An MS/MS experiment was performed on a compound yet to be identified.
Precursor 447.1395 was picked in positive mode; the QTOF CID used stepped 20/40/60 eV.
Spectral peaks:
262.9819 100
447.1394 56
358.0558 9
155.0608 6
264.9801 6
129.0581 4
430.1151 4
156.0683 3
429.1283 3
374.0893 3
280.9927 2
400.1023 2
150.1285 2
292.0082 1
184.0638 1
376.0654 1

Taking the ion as [M+H]+, the neutral mass is 447.1395 - 1.0073 = 446.1322 Da.
Allowing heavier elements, C21H27BrN4O2 fits at +1.1 ppm (RDBE 10).
Assigned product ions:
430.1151 C21H25BrN3O2+, loss of ammonia (H3N)
358.0558 C17H17BrN3O+, loss of C4H11NO
262.9819 C11H8BrN2O+, loss of C10H20N2O
155.0608 C10H7N2+, loss of C11H21BrN2O2
The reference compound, c1ccc(Br)c(-n2nc(C(=O)N3CCCC(C4CC(N)CCO4)C3)cc2C)c1, has the formula C21H27BrN4O2.
Record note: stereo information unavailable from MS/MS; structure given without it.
